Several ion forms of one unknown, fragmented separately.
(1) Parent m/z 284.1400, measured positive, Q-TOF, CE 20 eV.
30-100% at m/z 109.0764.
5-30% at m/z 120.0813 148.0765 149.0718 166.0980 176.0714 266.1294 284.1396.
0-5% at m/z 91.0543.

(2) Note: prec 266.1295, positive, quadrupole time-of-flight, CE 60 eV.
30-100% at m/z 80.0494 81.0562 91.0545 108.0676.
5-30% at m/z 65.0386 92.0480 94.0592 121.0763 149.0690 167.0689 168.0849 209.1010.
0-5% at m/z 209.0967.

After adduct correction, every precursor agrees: 283.1327 from 284.1400 as [M+H]+; 283.1328 from 266.1295 as [M+H-H2O]+.
1. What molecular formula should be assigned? C16H17N3O2
2. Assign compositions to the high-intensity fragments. from the [M+H-H2O]+ precursor, 149.0690 C8H9N2O+; 108.0676 C6H8N2+; 92.0480 C6H6N+; 91.0545 C7H7+; 80.0494 C5H6N+
3. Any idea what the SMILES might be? c1(CC(=O)NCC(=O)Nc2cc(C)ccn2)ccccc1
